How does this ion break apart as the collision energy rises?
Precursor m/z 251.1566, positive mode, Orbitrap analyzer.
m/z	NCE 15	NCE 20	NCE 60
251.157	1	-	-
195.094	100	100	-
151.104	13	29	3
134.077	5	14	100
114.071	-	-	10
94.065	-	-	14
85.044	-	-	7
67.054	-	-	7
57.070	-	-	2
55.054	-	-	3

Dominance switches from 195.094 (C7H13F2N2O2+) to 134.077 (C6H10F2N+) across the collision energy range.
- Which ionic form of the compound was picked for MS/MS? [M+H]+
- Peak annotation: 195.094 C7H13F2N2O2+; 151.104 C6H13F2N2+; 134.077 C6H10F2N+; 114.071 C6H9FN+; 94.065 C6H8N+
- What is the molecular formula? C11H20F2N2O2
- Compound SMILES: CC(C)(C)OC(=O)NCC1CCC(F)(F)CN1
